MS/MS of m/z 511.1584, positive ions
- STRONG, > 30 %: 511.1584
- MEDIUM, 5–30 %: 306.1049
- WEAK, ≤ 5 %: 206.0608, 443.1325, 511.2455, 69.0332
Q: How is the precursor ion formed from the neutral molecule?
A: [M+H]+
Q: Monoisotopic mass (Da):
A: 510.1515
Q: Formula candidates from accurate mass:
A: C26H21F3N4O4 (-0.7 ppm), C19H27FN2O13 (+2.8 ppm), C18H28F2N6O5S2 (-3.8 ppm), C19H32FN4O5PS2 (-4.8 ppm); 244 CHNOPSFCl formulas within 5 ppm
Q: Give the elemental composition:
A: C26H21F3N4O4
Q: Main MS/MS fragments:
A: 443.1325 C22H18F3N4O3+, 306.1049 C15H14F2N3O2+, 206.0608 C11H9FNO2+, 69.0332 C4H5O+
Q: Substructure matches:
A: amide, benzene ring, pyridine, aryl fluoride
Q: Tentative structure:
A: c1c(F)c(NC(=O)C2(C(=O)Nc3ccc(F)cc3)CC2)cc(F)c1Oc1ccnc(NC(=O)C2CC2)c1
Q: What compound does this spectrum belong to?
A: Altiratinib
Q: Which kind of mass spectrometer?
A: Orbitrap ID-X
Q: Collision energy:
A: NCE 20%
